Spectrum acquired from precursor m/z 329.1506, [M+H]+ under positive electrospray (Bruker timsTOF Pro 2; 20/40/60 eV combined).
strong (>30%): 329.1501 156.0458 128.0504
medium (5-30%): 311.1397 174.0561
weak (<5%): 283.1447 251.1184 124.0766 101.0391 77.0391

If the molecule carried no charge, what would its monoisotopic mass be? 328.1423
Write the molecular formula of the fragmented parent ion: C18H21N2O4+
Determine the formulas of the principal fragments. 311.1397 C18H19N2O3+, 283.1447 C17H19N2O2+, 156.0458 C10H6NO+, 128.0504 C9H6N+
NEUTRAL_LOSSES: H2O (water) to 311.1397, CH2O2 (formic acid (or H2O + CO)) to 283.1447
Elemental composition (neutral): C18H20N2O4
Which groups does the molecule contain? carboxylic acid; amide; methoxy; benzene ring; pyridine; piperidine
Candidate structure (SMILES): COCC1(C(=O)O)CCCN(C(=O)c2cccc3cccnc23)C1
